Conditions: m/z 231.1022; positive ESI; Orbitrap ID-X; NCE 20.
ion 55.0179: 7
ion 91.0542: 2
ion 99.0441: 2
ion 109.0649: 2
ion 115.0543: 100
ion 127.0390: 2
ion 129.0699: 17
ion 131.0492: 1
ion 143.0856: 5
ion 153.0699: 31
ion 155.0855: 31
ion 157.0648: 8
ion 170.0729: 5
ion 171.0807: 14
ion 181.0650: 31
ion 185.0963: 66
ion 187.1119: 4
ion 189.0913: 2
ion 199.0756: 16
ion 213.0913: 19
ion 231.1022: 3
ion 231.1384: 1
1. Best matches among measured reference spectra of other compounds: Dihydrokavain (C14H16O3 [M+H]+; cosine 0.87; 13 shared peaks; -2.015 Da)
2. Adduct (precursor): [M+H]+
3. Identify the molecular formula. C14H14O3
4. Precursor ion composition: C14H15O3+
5. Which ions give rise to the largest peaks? 185.0963 C13H13O+, 181.0650 C13H9O+, 155.0855 C12H11+, 153.0699 C12H9+, 115.0543 C9H7+
6. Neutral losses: CH2O2 (formic acid (or H2O + CO)) to 185.0963
7. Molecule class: Phenylpropanoids and polyketides > Kavalactones
8. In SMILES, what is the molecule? COC1=CC(=O)OC(C=Cc2ccccc2)C1
9. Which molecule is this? Kawain
